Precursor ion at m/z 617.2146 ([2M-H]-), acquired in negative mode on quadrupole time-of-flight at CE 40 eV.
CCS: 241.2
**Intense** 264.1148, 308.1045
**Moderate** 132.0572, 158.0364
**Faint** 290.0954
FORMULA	C17H15N3O3
FRAGMENTS	308.1045 C17H14N3O3-, 264.1148 C16H14N3O-, 158.0364 C8H4N3O-
SMILES	c1ccc2[nH]c(NC(=O)CCc3ccccc3C(=O)O)nc2c1
